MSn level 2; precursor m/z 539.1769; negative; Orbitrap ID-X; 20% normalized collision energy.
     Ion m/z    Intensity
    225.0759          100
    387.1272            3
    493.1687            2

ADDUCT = [M+HCOO]-
FORMULA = C24H30O11
PRECURSOR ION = C25H31O13-
RDBE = 10
CLASS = Organic oxygen compounds > Organooxygen compounds > Carbohydrates and carbohydrate conjugates
SMILES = c1cc(CC(O)(C(=O)OCc2ccc(OC3OC(CO)C(O)C(O)C3O)cc2)C(C)O)ccc1O
NAME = challenge-204
